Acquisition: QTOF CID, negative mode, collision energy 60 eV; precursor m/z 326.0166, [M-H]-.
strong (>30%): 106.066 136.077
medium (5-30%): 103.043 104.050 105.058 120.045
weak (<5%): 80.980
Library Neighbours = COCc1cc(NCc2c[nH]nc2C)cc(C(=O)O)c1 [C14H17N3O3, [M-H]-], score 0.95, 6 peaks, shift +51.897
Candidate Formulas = C13H13NO5S2 (+1.1 ppm), C16H10ClN3OS (+1.7 ppm), C12H16Cl2FNO2S (-7.4 ppm), C11H12F3NO3S2 (+8.6 ppm); 88 CHNOPSFCl formulas within 10 ppm
Formula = C13H13NO5S2
Smiles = COCc1cccc(NS(=O)(=O)c2cc(C(=O)O)cs2)c1
